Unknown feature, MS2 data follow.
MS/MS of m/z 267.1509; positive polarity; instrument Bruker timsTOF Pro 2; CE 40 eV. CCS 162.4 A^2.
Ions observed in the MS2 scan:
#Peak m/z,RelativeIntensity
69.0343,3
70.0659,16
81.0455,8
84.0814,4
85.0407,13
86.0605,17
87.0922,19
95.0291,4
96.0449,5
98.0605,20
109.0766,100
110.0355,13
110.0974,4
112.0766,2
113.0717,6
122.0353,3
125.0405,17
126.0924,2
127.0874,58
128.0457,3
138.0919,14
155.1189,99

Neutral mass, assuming [M+H]+: 267.1509 - 1.0073 = 266.1436 Da.
The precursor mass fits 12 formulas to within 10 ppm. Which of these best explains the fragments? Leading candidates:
C14H19FN2O2 +2.1 ppm, 96%
C14H22N2OS -6.2 ppm, 91%
C17H18N2O +6.4 ppm, 91%
The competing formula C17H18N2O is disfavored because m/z 95.0291, explained by C14H19FN2O2 as C6H4F+, is not a subformula ion of it.
We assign C14H19FN2O2, which fits the MS/MS peaks best (+2.1 ppm; RDBE = 6).
Product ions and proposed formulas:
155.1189 C8H15N2O+, loss of C6H5FO
127.0874 C6H11N2O+, loss of C8H9FO
125.0405 C7H6FO+, loss of C7H14N2O
98.0605 C5H8NO+, loss of C9H12FNO
87.0922 C4H11N2+, loss of C10H9FO2
86.0605 C4H8NO+, loss of C10H12FNO
70.0659 C4H8N+, loss of C10H12FNO2; pyrrolinium (proline/pyrrolidine immonium)
So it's C(CCOc1ccc(F)cc1)C(=O)N1CCC(N)C1, which fits C14H19FN2O2.
Isomers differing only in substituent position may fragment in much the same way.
